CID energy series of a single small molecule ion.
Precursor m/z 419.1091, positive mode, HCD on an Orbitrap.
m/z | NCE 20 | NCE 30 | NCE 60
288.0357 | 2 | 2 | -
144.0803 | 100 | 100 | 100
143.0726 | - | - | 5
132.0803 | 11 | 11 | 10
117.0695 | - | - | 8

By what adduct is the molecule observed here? [M+H]+
Major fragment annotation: 144.0803 C10H10N+, 132.0803 C9H10N+
Deduce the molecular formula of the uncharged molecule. C20H22N2O4S2
Output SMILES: c1ccc2c(CCNC3CS(=O)(=O)CC3S(=O)(=O)c3ccccc3)c[nH]c2c1
